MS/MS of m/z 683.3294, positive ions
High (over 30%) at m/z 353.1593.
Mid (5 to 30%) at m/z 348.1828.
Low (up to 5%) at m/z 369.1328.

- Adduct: [2M+Na]+
- What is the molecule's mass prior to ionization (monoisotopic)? 330.1692
- Formula: C17H22N4O3
- Instrument: Bruker timsTOF Pro 2
- Which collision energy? stepped 20/40/60 eV
- CCS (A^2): 249.2
